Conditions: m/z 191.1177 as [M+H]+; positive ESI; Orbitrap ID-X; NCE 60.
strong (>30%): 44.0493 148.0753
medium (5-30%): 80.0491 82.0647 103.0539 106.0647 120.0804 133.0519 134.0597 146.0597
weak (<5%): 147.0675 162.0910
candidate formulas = C11H14N2O (-1.0 ppm)
formula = C11H14N2O
precursor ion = C11H15N2O+
fragments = 148.0753 C9H10NO+, 133.0519 C8H7NO+, 44.0493 C2H6N+
class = Lupin alkaloids / Cytisine and derivatives
name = Cytisine
smiles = O=c1cccc2n1CC1CNCC2C1
reported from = Laburnum anagyroides, Baptisia australis and 87 more
